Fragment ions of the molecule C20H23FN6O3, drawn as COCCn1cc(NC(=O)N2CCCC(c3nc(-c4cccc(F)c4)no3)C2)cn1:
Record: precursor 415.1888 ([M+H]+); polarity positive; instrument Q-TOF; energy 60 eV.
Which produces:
[75.023,35] C6H3+;[81.045,72];[84.081,113] C5H10N+;[95.030,438] C6H4F+;[108.056,37];[109.040,106];[110.037,32];[135.036,90] C7H4FN2+;[136.051,255] C6H6N3O+;[149.051,234] C8H6FN2+;[163.031,999] C8H4FN2O+;[168.077,72] C7H10N3O2+
Ion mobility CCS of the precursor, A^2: 194.8
